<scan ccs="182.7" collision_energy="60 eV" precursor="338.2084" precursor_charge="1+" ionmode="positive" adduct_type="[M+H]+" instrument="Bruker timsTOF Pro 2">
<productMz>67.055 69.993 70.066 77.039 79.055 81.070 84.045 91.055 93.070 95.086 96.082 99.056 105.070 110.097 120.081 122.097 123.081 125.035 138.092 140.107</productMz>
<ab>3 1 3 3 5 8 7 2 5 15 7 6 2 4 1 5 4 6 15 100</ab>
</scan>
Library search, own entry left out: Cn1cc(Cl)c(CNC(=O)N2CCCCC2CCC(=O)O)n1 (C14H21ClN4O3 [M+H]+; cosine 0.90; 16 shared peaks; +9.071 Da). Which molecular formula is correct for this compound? C17H27N3O4. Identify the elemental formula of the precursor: C17H28N3O4+. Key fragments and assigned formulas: 140.107 C8H14NO+, 138.092 C8H12NO+, 95.086 C7H11+. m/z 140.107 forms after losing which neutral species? C9H14N2O3. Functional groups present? ester, urea, piperidine. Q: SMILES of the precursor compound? Cc1cc(NC(=O)N2CCCCC2CCC(=O)OC(C)(C)C)no1. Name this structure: tert-butyl 3-{1-[(5-methyl-1,2-oxazol-3-yl)carbamoyl]piperidin-2-yl}propanoate.
